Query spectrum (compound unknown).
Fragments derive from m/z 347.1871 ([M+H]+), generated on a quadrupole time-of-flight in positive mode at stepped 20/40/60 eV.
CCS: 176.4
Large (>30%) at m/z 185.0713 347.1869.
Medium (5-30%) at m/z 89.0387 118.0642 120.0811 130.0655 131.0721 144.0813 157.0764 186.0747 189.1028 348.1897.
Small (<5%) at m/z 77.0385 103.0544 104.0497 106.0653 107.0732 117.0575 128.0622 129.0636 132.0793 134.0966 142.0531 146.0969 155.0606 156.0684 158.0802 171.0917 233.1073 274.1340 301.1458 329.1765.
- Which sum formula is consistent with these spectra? C21H22N4O
- Predicted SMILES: C1CC(c2cnccc2C)CN1C(=O)c1ccc(-n2cccn2)c(C)c1
- Name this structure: 4-methyl-3-{1-[3-methyl-4-(1H-pyrazol-1-yl)benzoyl]pyrrolidin-3-yl}pyridine
